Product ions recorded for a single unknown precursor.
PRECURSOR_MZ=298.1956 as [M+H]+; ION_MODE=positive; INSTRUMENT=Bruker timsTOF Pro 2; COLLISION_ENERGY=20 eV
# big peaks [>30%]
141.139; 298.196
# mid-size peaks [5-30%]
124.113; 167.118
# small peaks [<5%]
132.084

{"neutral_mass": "297.1875", "precursor_ion": "C15H28N3OS+", "fragments": "167.118 C9H15N2O+; 141.139 C8H17N2+; 124.113 C8H14N+", "formula": "C15H27N3OS", "rdbe": "4", "groups": "tertiary amine; urea; thioether; piperidine; pyrrolidine", "smiles": "CSC1CCC(NC(=O)NC2CCN3CCCCC23)C1"}
